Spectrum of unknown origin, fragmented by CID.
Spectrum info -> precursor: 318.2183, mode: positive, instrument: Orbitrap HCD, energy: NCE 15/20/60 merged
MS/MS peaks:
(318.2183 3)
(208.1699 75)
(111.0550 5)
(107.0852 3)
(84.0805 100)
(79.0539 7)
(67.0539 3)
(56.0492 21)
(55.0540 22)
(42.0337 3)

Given [M+H]+, one obtains M = 318.2183 - 1.0073 = 317.2110 Da.
There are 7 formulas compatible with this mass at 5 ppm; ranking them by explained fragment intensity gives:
C15H28FN3O3 -1.4 ppm, 100%
C18H27N3O2 +2.2 ppm, 100%
C16H32NO3P -3.0 ppm, 98%
Rather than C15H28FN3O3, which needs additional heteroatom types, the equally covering C18H27N3O2 is selected (+2.2 ppm, RDBE 7).
Product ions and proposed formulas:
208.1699 C13H22NO+, loss of C5H6N2O
111.0550 C5H7N2O+, loss of C13H21NO
107.0852 C8H11+, loss of C10H17N3O2
84.0805 C5H10N+, loss of C13H18N2O2; tetrahydropyridinium (piperidine type)
79.0539 C6H7+, loss of C12H21N3O2
56.0492 C3H6N+, loss of C15H22N2O2
55.0540 C4H7+, loss of C14H21N3O2
Substructures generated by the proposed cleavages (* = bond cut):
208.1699 *C1CCN(C(=O)CCC2CCCC2)CC1
111.0550 *Oc1ccc(C)nn1
84.0805 *C1CCN(*)CC1
55.0540 *CCCC*
Annotation: Cc1ccc(OC2CCN(C(=O)CCC3CCCC3)CC2)nn1, C18H27N3O2
